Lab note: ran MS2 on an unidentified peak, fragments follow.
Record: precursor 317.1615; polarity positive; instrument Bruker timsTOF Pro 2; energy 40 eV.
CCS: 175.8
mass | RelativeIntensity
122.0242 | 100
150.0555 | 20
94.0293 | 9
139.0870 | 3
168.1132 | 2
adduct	[M+H]+
neutral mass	316.1535
precursor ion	C16H21N4O3+
formula	C16H20N4O3
rdbe	9
smiles	CCOc1ccc(C(=O)N2CCCC(c3nc(C)no3)C2)cn1
